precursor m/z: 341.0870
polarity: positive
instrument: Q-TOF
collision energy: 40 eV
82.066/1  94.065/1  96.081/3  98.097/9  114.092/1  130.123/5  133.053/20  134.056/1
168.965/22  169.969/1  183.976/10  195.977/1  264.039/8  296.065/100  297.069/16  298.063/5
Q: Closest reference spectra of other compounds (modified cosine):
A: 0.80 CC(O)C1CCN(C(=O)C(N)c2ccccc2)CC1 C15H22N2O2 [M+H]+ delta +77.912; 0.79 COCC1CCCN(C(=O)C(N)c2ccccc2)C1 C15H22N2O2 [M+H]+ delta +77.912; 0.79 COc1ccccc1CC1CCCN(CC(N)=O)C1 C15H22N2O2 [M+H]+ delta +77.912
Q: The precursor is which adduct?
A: [M+H]+
Q: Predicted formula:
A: C15H21BrN2O2
Q: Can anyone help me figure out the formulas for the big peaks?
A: 296.065 C14H19BrNO+; 183.976 C7H7BrN+; 168.965 C7H6Br+; 133.053 C8H7NO+; 98.097 C6H12N+
Q: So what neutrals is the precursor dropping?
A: CH3NO (formamide (or NH3 + CO)) to 296.065
Q: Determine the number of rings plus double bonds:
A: 6
Q: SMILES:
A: COCC1CCN(C(C(N)=O)c2cccc(Br)c2)CC1
